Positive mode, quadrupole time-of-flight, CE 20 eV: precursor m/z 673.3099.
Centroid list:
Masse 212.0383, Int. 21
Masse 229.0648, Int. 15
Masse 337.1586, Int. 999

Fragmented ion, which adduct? [2M+H]+. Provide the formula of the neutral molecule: C17H24N2O3S. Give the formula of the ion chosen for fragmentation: C34H49N4O6S2+. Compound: 3-methanesulfonamido-4-methyl-N-{spiro[2.5]octan-1-yl}benzamide. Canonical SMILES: O=S(C)(=O)Nc1cc(C(=O)NC2CC23CCCCC3)ccc1C.
